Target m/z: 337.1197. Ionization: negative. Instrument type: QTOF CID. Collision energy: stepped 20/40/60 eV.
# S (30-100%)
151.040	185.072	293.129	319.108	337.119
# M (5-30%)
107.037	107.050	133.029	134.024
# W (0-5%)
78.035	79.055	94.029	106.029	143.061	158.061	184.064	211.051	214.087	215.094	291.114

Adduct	[M-H]-
Neutral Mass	338.1267
Formula	C19H18N2O4
Neutral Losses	CO2 (carbon dioxide) to 293.129
Smiles	c1cc(Oc2ccncc2)ccc1NC(=O)C1CC=CCC1C(=O)O
